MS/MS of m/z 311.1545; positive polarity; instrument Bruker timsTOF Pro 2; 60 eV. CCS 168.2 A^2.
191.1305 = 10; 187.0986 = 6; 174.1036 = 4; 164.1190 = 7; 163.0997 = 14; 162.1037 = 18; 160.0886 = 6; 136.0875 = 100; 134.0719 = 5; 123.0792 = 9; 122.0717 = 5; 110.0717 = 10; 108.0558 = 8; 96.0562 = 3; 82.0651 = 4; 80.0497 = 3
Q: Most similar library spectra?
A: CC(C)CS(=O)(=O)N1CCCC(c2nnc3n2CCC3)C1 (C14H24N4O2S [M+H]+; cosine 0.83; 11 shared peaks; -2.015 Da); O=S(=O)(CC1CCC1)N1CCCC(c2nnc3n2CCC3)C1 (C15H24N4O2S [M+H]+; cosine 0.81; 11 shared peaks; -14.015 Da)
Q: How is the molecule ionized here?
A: [M+H]+
Q: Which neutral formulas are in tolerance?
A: C22H18N2 (+0.7 ppm), C14H22N4O2S (+2.8 ppm), C16H20F2N2O2 (-6.6 ppm); 28 CHNOPSFCl formulas within 10 ppm
Q: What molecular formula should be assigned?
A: C14H22N4O2S
Q: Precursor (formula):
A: C14H23N4O2S+
Q: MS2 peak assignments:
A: 191.1305 C10H15N4+, 162.1037 C9H12N3+, 136.0875 C7H10N3+
Q: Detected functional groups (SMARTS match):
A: sulfonamide, piperidine
Q: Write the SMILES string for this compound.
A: CC1(S(=O)(=O)N2CCCC(c3n[nH]c(C4CC4)n3)C2)CC1
